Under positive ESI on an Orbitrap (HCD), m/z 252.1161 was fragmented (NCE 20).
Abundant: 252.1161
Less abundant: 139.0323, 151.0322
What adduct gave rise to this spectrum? [M+H]+. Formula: C12H17N3OS. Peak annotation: 151.0322 C7H7N2S+; 139.0323 C6H7N2S+. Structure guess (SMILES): Cc1nc2sccn2c1CNC1CCOCC1. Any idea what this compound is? N-({6-methylimidazo[2,1-b][1,3]thiazol-5-yl}methyl)oxan-4-amine.
